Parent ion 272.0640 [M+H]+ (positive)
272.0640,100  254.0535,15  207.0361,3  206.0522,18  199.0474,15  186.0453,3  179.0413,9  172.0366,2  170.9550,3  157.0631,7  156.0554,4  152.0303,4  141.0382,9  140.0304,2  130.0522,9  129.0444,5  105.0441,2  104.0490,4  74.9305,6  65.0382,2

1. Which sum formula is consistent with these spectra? C11H8F3N3O2
2. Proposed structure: O=C(O)c1cc2nc(C3CC3)cc(C(F)(F)F)n2n1
3. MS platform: Orbitrap ID-X
4. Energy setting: merged NCE 20/45/60
